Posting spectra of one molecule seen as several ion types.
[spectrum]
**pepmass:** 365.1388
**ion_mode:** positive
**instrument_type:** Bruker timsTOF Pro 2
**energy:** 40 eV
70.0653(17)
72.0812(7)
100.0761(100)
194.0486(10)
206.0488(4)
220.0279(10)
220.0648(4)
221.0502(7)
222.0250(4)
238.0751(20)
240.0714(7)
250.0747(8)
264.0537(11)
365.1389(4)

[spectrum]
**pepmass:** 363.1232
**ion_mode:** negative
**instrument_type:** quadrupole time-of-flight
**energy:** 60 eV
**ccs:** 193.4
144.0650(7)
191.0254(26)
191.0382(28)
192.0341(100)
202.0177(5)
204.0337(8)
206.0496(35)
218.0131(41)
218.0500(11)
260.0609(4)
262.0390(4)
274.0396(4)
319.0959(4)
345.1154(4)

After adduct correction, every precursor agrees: 364.1315 from 365.1388 as [M+H]+, 364.1305 from 363.1232 as [M-H]-.
{"formula": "C17H21ClN4O3", "fragments": "from the [M-H]- precursor, 218.0500 C11H9ClN3-, 218.0131 C10H5ClN3O-, 206.0496 C10H9ClN3-, 192.0341 C9H7ClN3-, 191.0382 C10H8ClN2-", "smiles": "CN1CCOC(C(=O)Nc2cc(-c3ccc(Cl)cc3)nn2CCO)C1"}
